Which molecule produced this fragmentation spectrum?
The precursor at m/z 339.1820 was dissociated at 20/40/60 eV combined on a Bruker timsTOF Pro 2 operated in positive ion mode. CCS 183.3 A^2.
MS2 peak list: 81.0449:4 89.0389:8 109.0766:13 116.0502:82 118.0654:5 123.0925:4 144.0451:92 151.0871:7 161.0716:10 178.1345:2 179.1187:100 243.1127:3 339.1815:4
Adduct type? [M+H]+. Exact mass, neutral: 338.1743. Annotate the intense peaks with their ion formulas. 179.1187 C10H15N2O+; 144.0451 C9H6NO+; 116.0502 C8H6N+. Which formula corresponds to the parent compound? C19H22N4O2. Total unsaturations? 11. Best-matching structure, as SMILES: CCn1cc(C2OCCCC2NC(=O)c2cccc3[nH]ccc23)cn1. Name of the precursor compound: N-[(2R,3S)-2-(1-ethyl-1H-pyrazol-4-yl)oxan-3-yl]-1H-indole-4-carboxamide.
